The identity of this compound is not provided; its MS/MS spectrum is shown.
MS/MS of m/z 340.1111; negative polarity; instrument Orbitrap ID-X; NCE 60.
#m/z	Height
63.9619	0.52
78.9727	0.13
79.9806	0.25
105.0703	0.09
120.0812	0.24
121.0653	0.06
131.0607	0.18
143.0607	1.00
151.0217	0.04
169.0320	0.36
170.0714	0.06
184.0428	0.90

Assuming [M-H]-, subtracting the adduct gives 340.1111 + 1.0073 = 341.1184 Da for the neutral.
Tolerance 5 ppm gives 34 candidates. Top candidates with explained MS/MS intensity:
C11H16FN9OS +0.4 ppm, 77%
C10H15N9O5 -3.6 ppm, 77%
C18H19N3O2S -4.2 ppm, 100%
Alternative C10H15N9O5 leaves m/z 63.9619 unexplained; C18H19N3O2S annotates it as O2S-.
Looks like C18H19N3O2S is the answer: fragments fit, -4.2 ppm, RDBE 11.
Identify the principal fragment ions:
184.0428 C8H10NO2S-, loss of C10H8N2
169.0320 C8H9O2S-, loss of C10H9N3
143.0607 C9H7N2-, loss of C9H11NO2S
79.9806 H2NO2S-, loss of C18H16N2
63.9619 O2S-, loss of C18H18N3
Matched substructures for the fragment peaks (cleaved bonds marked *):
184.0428 *N(*)S(=O)(=O)c1cc(C)ccc1C
169.0320 *S(=O)(=O)c1cc(C)ccc1C
Pretty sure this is Cc1ccc(C)c(S(=O)(=O)N2CC(c3nc4ccccc4[nH]3)C2)c1 - formula checks out as C18H19N3O2S.
